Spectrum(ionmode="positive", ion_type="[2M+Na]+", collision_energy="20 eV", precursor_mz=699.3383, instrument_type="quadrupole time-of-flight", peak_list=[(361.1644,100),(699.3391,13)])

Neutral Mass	338.1743
Formula	C19H22N4O2
Precursor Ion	C38H44N8NaO4+
